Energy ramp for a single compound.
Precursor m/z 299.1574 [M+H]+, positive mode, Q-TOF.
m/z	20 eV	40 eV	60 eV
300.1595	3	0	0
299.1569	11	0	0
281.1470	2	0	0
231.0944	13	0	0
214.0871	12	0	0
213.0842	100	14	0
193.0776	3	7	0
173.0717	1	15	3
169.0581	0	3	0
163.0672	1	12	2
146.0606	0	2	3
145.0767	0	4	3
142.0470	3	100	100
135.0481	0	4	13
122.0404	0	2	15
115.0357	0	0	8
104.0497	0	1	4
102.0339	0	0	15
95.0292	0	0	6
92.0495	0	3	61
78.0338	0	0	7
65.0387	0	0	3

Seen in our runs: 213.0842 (C10H11F2N2O+) tops the low-energy scan, 142.0470 (C7H6F2N+) tops the high-energy scan.
Question: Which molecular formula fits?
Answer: C15H20F2N2O2
Question: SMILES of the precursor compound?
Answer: CCC1(C)COCCN1C(=O)C(F)(F)c1ncccc1C
Question: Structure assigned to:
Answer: 1-(3-ethyl-3-methylmorpholin-4-yl)-2,2-difluoro-2-(3-methylpyridin-2-yl)ethan-1-one
